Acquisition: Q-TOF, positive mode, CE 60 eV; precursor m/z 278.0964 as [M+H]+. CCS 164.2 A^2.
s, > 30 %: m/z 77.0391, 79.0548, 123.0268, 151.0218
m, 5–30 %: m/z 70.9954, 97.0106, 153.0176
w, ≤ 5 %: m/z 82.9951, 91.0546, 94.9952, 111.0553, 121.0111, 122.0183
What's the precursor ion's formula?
C13H16N3O2S+
Name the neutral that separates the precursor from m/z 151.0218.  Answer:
C5H9N3O
Give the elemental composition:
C13H15N3O2S
Rings/DBs:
8
Which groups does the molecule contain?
amide; thiophene
Identified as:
N-[2-(3-methyl-1,2,4-oxadiazol-5-yl)ethyl]-4H,5H,6H-cyclopenta[b]thiophene-2-carboxamide
Write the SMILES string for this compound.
Cc1noc(CCNC(=O)c2cc3c(s2)CCC3)n1
